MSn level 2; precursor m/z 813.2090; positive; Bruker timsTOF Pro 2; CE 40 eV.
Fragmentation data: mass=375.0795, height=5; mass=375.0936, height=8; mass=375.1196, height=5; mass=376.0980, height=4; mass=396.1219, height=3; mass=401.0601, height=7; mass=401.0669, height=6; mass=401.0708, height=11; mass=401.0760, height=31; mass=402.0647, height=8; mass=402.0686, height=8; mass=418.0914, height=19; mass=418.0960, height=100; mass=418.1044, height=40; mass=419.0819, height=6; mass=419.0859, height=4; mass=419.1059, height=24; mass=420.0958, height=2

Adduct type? [2M+Na]+
What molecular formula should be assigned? C18H16F3N3O4
RDB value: 11
